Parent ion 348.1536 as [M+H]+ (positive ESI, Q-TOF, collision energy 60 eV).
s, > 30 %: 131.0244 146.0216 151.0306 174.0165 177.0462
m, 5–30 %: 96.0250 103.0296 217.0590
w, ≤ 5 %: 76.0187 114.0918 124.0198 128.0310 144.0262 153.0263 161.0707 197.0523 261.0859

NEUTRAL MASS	347.1457
PRECURSOR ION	C15H21F3N3O3+
FRAGMENTS	261.0859 C11H12F3N2O2+, 217.0590 C9H8F3N2O+, 174.0165 C7H3F3NO+, 146.0216 C6H3F3N+
NEUTRAL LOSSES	C4H9NO (morpholine) to 261.0859
FORMULA	C15H20F3N3O3
RDBE	6
GROUPS	amide; alcohol; tertiary amine; pyridine; morpholine; trifluoromethyl
SMILES	O=C(c1cccnc1C(F)(F)F)N(CCO)CCN1CCOCC1
NAME	N-(2-hydroxyethyl)-N-[2-(morpholin-4-yl)ethyl]-2-(trifluoromethyl)pyridine-3-carboxamide
